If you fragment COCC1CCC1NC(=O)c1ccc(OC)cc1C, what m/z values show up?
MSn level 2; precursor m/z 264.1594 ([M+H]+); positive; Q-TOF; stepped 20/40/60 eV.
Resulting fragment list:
# large [over 30%]
149.0606
# medium [5 to 30%]
77.0395,78.0472,91.0548,121.0654
# small [up to 5%]
106.0420
